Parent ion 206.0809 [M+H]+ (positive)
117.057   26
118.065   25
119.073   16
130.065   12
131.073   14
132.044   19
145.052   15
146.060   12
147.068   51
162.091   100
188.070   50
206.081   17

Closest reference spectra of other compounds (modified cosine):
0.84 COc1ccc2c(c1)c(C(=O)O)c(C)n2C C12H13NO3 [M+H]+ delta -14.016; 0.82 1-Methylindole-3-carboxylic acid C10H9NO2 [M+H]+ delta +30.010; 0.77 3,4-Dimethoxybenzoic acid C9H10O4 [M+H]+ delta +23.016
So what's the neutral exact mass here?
205.0739
Formula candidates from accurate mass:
C9H13F2NS (-0.3 ppm), C11H11NO3 (-1.3 ppm), C6H12ClN5O (+2.9 ppm), C5H12N5O2P (+3.7 ppm)
Which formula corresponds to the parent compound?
C11H11NO3
What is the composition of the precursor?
C11H12NO3+
Annotate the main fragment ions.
188.070 C11H10NO2+; 162.091 C10H12NO+; 147.068 C9H9NO+
Ring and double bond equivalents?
7
Structural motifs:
carboxylic acid; methoxy; benzene ring; indole
Can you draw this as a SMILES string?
COc1ccc2[nH]c(C)c(C(=O)O)c2c1
What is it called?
5-Methoxy-2-methyl-1H-indole-3-carboxylic acid
Which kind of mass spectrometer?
Orbitrap ID-X
CE:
stepped or merged NCE 20/30/60
